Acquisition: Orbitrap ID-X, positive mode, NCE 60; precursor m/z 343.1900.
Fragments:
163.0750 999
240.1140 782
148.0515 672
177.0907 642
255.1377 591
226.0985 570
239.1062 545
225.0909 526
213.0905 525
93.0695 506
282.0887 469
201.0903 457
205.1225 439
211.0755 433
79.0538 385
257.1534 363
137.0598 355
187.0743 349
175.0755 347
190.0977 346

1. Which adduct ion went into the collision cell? [M+H]+
2. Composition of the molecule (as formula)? C21H26O4
3. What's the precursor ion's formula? C21H27O4+
4. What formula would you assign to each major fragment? 255.1377 C17H19O2+; 240.1140 C16H16O2+; 239.1062 C16H15O2+; 226.0985 C15H14O2+; 225.0909 C15H13O2+; 177.0907 C11H13O2+; 163.0750 C10H11O2+; 148.0515 C9H8O2+
5. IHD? 9
6. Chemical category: Steroids and steroid derivatives
7. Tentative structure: C1Cc2c(OC)c(C(C)C)cc(O)c2C2(C)CCC3=C(COC3=O)C12
8. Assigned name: Neotriptophenolide
9. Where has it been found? Tripterygium wilfordii, Tripterygium hypoglaucum
